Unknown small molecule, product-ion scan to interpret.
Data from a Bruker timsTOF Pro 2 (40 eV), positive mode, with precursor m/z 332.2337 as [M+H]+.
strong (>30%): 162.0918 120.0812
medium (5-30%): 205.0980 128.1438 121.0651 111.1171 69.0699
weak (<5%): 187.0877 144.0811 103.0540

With [M+H]+ as the ion type, we get M = 332.2337 - 1.0073 = 331.2264.
10 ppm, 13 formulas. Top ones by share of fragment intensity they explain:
C12H29N9S -0.7 ppm, 75%
C19H29N3O2 +1.3 ppm, 99%
C12H26FN9O +6.0 ppm, 67%
Fragment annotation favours C19H29N3O2, with a +1.3 ppm error and RDBE of 7.
Which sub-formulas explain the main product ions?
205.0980 C11H13N2O2+, loss of C8H17N
162.0918 C10H12NO+, loss of C9H18N2O
128.1438 C8H18N+, loss of C11H12N2O2
121.0651 C8H9O+, loss of C11H21N3O
120.0812 C8H10N+, loss of C11H20N2O2
111.1171 C8H15+, loss of C11H15N3O2
69.0699 C5H9+, loss of C14H21N3O2
Identified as CC1CC(C)CC(NC(=O)NCCc2ccc(NC(C)=O)cc2)C1 (molecular formula C19H29N3O2).
